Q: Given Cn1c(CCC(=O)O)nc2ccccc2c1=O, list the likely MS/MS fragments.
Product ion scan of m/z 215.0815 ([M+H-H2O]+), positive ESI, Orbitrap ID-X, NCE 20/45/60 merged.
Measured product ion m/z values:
215.0816	999
174.0550	756
132.0442	396
187.0866	308
130.0649	284
68.0492	179
103.0539	152
95.0488	91
